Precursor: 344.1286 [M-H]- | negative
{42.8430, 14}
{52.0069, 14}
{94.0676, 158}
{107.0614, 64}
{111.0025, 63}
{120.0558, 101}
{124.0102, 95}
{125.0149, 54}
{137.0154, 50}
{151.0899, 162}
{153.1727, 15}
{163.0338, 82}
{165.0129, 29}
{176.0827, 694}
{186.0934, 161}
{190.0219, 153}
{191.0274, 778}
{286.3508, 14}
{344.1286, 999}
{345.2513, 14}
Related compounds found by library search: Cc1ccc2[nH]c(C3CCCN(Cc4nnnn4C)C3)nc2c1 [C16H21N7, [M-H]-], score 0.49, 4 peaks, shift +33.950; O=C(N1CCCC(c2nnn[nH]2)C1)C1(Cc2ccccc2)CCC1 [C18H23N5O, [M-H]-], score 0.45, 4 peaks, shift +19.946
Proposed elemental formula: C17H20ClN5O
Give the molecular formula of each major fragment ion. 190.0219 C11H7ClO-, 186.0934 C12H12NO-, 163.0338 C10H8Cl-, 124.0102 C7H5Cl-, 111.0025 C6H4Cl-, 94.0676 C6H8N-
Which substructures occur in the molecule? amide, benzene ring, piperidine, aryl chloride
Output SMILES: O=C(N1CCCC(c2nnn[nH]2)C1)C1(Cc2ccccc2Cl)CC1
MS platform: Bruker timsTOF Pro 2
Energy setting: 40 eV
Collision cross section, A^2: 182.8
